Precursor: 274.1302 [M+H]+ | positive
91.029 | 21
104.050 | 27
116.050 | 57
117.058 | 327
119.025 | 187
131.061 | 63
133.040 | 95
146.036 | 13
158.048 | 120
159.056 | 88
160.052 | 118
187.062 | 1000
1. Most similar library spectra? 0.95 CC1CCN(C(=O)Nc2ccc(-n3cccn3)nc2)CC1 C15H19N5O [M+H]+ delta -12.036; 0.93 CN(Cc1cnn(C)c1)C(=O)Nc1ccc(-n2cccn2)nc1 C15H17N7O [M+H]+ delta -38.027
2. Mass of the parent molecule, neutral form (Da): 273.1226
3. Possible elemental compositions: C13H15N5O2 (+1.3 ppm), C9H20FNO7 (+2.0 ppm), C8H16ClN9 (+4.4 ppm), C8H15F4N5O (+6.0 ppm), C9H21ClFN3O3 (-9.6 ppm); 18 CHNOPSFCl formulas within 10 ppm
4. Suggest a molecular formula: C13H15N5O2
5. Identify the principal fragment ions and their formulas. 187.062 C9H7N4O+, 160.052 C8H6N3O+, 159.056 C9H7N2O+, 133.040 C7H5N2O+, 119.025 C6H3N2O+
6. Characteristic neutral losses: C4H9NO (morpholine) to 187.062
7. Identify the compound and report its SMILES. O=C(Nc1ccc(-n2cccn2)nc1)N1CCOCC1
8. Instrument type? Bruker timsTOF Pro 2
9. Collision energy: 40 eV
10. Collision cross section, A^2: 164.3
